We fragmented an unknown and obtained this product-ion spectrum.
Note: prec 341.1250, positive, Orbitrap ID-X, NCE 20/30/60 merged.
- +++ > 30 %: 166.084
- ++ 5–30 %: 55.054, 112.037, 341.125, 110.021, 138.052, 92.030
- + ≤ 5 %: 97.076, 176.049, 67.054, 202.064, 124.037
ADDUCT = [M+H]+
FORMULA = C12H19F3N4O2S
SMILES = Cc1cnn(C)c1S(=O)(=O)NC1CCN(CC(F)(F)F)CC1
